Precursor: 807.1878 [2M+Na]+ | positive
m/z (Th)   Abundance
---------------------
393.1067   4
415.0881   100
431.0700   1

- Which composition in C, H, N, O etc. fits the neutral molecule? C19H15F3N2O4
- Instrument: Bruker timsTOF Pro 2
- Energy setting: 20 eV
- Collision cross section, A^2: 252.8
